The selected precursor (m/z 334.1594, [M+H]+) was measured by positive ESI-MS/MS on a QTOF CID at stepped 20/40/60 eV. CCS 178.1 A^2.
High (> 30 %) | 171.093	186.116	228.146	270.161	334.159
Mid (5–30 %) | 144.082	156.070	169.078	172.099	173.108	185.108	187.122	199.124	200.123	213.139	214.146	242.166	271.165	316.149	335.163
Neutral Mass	333.1511
Precursor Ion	C17H24N3O2S+
Fragments	316.149 C17H22N3OS+; 270.161 C16H20N3O+; 199.124 C13H15N2+; 186.116 C12H14N2+; 185.108 C12H13N2+; 173.108 C11H13N2+; 171.093 C11H11N2+; 156.070 C10H8N2+
Neutral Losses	H2O (water) to 316.149
Formula	C17H23N3O2S
Rdbe	8
Groups	amide, aniline nitrogen, benzene ring, pyridine
Name	4-(dimethylamino)-N-(1-methanesulfinylpropan-2-yl)-N-methylquinoline-2-carboxamide
Smiles	CC(CS(C)=O)N(C)C(=O)c1cc(N(C)C)c2ccccc2n1
